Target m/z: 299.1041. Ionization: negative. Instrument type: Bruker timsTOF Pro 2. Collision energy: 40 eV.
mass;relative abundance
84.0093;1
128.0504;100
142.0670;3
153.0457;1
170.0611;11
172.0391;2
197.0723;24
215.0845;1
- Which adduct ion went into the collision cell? [M-H]-
- Elemental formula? C16H16N2O4
- Which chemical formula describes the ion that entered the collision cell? C16H15N2O4-
- Main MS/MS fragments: 197.0723 C12H9N2O-; 170.0611 C11H8NO-; 128.0504 C9H6N-
- Please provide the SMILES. O=C(O)CC1COCCN1C(=O)c1ccc2ncccc2c1
